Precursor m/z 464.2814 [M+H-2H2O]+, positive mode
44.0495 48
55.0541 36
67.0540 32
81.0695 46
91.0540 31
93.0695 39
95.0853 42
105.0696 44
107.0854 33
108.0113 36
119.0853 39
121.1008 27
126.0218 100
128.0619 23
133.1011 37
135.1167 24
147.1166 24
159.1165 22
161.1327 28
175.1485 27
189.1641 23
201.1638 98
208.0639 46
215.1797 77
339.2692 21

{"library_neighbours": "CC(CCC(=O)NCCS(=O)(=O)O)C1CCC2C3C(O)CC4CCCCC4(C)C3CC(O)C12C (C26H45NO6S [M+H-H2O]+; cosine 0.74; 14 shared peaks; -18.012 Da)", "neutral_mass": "499.2968", "candidate_formulas": "C26H45NO6S (-3.0 ppm), C17H39ClF5N9 (+3.1 ppm), C19H45N7O4S2 (-4.4 ppm); 51 CHNOPSFCl formulas within 5 ppm", "formula": "C26H45NO6S", "fragments": "215.1797 C16H23+, 208.0639 C7H14NO4S+, 201.1638 C15H21+, 126.0218 C2H8NO3S+, 105.0696 C8H9+, 95.0853 C7H11+, 81.0695 C6H9+, 44.0495 C2H6N+", "class": "Lipids and lipid-like molecules > Steroids and steroid derivatives > Bile acids, alcohols and derivatives", "np_class": "Terpenoids / Steroids", "smiles": "CC(CCC(=O)NCCS(=O)(=O)O)C1CCC2C3C(O)CC4CC(O)CCC4(C)C3CCC12C", "reported_from": "Homo sapiens", "instrument": "Orbitrap ID-X, MSn scans merged into one pseudo-MS2", "collision_energy": "merged NCE 20/30/40/60"}
